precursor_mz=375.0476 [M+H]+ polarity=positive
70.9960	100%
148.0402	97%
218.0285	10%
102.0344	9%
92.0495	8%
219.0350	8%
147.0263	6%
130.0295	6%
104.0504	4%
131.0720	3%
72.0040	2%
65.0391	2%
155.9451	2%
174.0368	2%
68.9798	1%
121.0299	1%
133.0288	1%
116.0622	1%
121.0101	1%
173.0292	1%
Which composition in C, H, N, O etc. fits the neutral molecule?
C17H14N2O4S2
Peak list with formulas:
219.0350 C11H9NO2S+, 218.0285 C11H8NO2S+, 92.0495 C6H6N+
SMILES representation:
Cc1ccc(S(=O)(=O)Cc2csc(-c3cccc(C(=O)O)c3)n2)nc1
Instrument:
Bruker timsTOF Pro 2
Energy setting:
60 eV
Collision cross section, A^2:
178.7
